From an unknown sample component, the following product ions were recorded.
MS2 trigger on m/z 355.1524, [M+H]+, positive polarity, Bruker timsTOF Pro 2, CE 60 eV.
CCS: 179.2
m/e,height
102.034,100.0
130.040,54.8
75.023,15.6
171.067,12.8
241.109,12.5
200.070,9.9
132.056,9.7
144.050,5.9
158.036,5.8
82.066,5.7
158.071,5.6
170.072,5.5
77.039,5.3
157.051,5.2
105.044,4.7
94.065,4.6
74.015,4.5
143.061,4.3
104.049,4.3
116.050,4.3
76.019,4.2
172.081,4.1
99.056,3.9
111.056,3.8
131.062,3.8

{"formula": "C17H18N6O3", "smiles": "CN(C(=O)c1nnc2ccccc2n1)C1COCC1Oc1cnn(C)c1", "name": "N-methyl-N-[(3S,4S)-4-[(1-methyl-1H-pyrazol-4-yl)oxy]oxolan-3-yl]-1,2,4-benzotriazine-3-carboxamide"}
